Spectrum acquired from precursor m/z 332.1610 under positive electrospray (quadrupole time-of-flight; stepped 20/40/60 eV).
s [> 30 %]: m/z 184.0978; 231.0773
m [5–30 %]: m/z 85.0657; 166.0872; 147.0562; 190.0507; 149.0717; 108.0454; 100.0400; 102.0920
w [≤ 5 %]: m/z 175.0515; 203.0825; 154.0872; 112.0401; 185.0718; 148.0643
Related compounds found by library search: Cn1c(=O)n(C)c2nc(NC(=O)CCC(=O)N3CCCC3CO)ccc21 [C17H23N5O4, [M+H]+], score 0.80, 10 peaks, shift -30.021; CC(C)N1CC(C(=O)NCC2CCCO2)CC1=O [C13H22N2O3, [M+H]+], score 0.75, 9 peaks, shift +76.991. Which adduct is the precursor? [M+H]+. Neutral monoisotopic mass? 331.1532. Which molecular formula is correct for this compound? C17H21N3O4. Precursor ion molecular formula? C17H22N3O4+. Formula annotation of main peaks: 231.0773 C12H11N2O3+, 184.0978 C9H14NO3+, 166.0872 C9H12NO2+, 149.0717 C8H9N2O+, 147.0562 C8H7N2O+, 108.0454 C6H6NO+, 100.0400 C4H6NO2+, 85.0657 C5H9O+. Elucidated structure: c1(C)nc2cc(NC(=O)CCC(=O)NCC3CCCO3)ccc2o1.
